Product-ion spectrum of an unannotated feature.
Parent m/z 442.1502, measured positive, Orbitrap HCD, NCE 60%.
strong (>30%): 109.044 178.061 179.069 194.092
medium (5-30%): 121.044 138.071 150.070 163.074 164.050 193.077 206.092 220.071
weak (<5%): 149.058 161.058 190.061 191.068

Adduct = [M+H]+
Formula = C21H20FN5O5
Groups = amide, imide, methoxy, urea, benzene ring, imidazole, aryl fluoride
Smiles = c1c(OC)c(OC)cc2nc(NC(=O)CN3C(=O)NC(C)(c4ccc(F)cc4)C3=O)[nH]c12
